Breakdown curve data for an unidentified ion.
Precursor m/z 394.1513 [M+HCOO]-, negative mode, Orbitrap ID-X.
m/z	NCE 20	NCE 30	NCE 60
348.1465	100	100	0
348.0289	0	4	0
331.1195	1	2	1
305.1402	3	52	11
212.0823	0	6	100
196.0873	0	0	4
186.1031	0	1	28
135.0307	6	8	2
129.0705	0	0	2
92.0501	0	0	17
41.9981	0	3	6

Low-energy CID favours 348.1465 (C19H18N5O2-), whereas high-energy CID favours 212.0823 (C12H10N3O-).
1. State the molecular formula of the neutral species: C19H19N5O2
2. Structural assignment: Cc1cc(C)cc(-c2cc(NC(=O)c3ccc(NC(N)=O)cc3)n[nH]2)c1
